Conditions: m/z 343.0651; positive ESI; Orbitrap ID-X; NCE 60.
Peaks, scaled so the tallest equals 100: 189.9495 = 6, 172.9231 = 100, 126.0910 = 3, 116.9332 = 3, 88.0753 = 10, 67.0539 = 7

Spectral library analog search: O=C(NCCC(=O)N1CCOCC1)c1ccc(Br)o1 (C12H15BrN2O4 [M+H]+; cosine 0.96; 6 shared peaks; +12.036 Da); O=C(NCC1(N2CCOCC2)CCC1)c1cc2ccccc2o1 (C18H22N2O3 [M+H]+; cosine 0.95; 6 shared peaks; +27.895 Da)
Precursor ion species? [M+H]+
Mass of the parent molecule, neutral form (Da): 342.0579
Write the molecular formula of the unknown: C14H19BrN2O3
Q: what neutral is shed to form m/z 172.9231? C9H18N2O
Groups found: amide, tertiary amine, morpholine, furan, aryl bromide
Write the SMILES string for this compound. O=C(NCC1(N2CCOCC2)CCC1)c1ccc(Br)o1
